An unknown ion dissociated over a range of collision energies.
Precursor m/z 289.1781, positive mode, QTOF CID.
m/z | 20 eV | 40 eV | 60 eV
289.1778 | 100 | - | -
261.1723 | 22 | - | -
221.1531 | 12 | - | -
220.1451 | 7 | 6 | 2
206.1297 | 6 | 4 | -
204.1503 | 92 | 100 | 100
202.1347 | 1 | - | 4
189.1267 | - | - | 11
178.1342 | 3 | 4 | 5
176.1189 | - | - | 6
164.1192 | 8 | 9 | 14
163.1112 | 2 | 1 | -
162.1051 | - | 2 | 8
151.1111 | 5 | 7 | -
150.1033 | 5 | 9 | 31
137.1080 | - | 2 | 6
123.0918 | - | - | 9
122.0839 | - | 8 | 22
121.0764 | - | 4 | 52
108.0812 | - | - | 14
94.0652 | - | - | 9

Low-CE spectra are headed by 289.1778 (C14H21N6O+); high-CE spectra are headed by 204.1503 (C12H18N3+).
Name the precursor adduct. [M+H]+. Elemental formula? C14H20N6O. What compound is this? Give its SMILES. CCc1nc(C)cc(N2CCC(O)(Cn3ccnn3)C2)n1.
